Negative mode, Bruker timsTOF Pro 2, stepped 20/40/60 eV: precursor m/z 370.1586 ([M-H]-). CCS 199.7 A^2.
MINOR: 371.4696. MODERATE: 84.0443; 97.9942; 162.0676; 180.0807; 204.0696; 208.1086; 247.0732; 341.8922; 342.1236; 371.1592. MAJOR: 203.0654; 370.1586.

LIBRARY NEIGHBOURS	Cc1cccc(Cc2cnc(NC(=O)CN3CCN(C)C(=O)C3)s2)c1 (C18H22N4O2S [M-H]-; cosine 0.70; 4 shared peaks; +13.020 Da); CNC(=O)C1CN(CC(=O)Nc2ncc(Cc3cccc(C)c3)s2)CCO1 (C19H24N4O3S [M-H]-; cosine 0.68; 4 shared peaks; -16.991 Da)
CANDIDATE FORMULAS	C17H29ClF3NS (-0.7 ppm), C22H26ClNO2 (+1.8 ppm), C20H25N3O2S (-2.3 ppm), C18H22ClN7 (+9.0 ppm); 70 CHNOPSFCl formulas within 10 ppm
FORMULA	C20H25N3O2S
FRAGMENTS	203.0654 C11H11N2S-, 97.9942 C3H2N2S-, 84.0443 C4H6NO-
RDBE	10
SMILES	Cc1cccc(Cc2cnc(NC(=O)CN3CCOCC34CCC4)s2)c1
NAME	N-{5-[(3-methylphenyl)methyl]-1,3-thiazol-2-yl}-2-{8-oxa-5-azaspiro[3.5]nonan-5-yl}acetamide
